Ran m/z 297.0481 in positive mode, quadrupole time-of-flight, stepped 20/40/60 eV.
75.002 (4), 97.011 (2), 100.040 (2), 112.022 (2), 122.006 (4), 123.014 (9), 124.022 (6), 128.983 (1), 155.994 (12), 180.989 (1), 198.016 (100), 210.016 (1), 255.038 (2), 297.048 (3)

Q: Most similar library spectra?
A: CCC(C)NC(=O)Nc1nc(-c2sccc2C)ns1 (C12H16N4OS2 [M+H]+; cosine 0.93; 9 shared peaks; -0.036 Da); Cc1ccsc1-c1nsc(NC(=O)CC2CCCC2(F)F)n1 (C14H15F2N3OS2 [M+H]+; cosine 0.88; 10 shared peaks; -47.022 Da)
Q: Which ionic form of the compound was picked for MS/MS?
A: [M+H]+
Q: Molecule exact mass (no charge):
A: 296.0402
Q: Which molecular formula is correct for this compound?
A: C11H12N4O2S2
Q: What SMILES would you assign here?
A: CC(=O)NCC(=O)Nc1nc(-c2sccc2C)ns1
